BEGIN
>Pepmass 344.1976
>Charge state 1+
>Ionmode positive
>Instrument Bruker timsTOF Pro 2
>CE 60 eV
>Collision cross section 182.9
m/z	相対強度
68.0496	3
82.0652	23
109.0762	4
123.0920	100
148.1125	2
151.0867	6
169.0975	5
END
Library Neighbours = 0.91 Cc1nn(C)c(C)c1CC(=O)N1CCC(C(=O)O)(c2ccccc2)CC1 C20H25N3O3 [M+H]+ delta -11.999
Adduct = [M+H]+
Candidate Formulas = C19H25N3O3 (+2.1 ppm), C11H30ClN7OS (-5.2 ppm), C12H22FN9O2 (+6.6 ppm); 40 CHNOPSFCl formulas within 10 ppm
Formula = C19H25N3O3
Fragments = 151.0867 C8H11N2O+; 123.0920 C7H11N2+; 109.0762 C6H9N2+; 68.0496 C4H6N+
Smiles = Cn1nc(C)c(CC(=O)N(CC)C(Cc2ccccc2)C(=O)O)c1C
Name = 2-[N-ethyl-2-(1,3,5-trimethyl-1H-pyrazol-4-yl)acetamido]-3-phenylpropanoic acid
